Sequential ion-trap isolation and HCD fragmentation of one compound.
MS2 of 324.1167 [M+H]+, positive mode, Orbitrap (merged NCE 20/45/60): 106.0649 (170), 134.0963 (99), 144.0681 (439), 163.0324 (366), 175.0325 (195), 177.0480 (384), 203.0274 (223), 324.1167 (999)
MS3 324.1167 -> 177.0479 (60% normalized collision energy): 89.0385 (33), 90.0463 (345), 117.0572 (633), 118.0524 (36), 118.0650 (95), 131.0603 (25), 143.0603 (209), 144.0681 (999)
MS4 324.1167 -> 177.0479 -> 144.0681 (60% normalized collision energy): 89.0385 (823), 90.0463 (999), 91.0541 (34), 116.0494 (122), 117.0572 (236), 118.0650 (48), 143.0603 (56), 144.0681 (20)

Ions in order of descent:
C18H18N3OS+ -(C9H9NO)-> C9H9N2S+ -(HS)-> C9H8N2+
formula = C18H17N3OS
smiles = CCc1ccc(NC(=O)CSc2ncnc3ccccc23)cc1
name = N-(4-ethylphenyl)-2-(quinazolin-4-ylsulfanyl)acetamide
